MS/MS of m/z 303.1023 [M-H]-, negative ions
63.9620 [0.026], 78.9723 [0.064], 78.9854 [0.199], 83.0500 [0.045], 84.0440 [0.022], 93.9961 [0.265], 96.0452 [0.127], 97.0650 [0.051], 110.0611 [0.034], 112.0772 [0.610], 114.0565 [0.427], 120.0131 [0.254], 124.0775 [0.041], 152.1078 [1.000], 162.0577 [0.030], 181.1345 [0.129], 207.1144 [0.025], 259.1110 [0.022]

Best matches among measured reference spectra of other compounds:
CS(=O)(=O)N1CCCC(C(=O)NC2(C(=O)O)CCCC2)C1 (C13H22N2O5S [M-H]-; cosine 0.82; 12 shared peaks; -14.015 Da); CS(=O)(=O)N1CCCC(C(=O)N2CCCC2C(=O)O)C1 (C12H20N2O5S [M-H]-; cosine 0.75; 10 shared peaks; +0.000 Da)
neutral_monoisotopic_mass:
304.1093
Chemical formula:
C12H20N2O5S
Parent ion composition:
C12H19N2O5S-
Peak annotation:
152.1078 C9H14NO-; 114.0565 C5H8NO2-; 112.0772 C6H10NO-
Propose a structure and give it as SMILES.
CS(=O)(=O)N1CCCC(C(=O)N(CC(=O)O)C2CC2)C1
Instrument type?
Bruker timsTOF Pro 2
Energy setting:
40 eV
Collision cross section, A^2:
166.7
